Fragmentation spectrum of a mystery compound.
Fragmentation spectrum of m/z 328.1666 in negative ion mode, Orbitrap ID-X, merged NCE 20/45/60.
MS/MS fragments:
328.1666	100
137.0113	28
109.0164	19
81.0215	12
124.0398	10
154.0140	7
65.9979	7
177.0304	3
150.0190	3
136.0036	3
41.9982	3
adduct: [M-H]-
formula: C18H23N3O3
smiles: COc1cc(=O)[nH]cc1C(=O)N1CCCCCC1c1cccn1C
